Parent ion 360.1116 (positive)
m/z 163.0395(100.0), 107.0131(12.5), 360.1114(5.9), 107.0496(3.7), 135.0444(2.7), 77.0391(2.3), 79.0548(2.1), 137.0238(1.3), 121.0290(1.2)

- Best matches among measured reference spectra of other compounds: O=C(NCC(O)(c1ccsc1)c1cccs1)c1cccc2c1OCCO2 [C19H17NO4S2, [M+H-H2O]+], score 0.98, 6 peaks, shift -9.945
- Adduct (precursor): [M+H]+
- Which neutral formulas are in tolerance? C18H18ClN3O3 (+1.8 ppm), C19H13N5O3 (+6.9 ppm), C13H24ClF2N3S2 (-7.0 ppm), C14H14FN9S (-9.4 ppm); 91 CHNOPSFCl formulas within 10 ppm
- Assigned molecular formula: C18H18ClN3O3
- Which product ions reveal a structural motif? 77.0391 = phenyl
- Compound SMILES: O=C(c1cccc2c1OCCO2)N1CCN(c2ccc(Cl)cn2)CC1
- MS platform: Bruker timsTOF Pro 2
- Which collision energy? stepped 20/40/60 eV
- CCS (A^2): 179.9
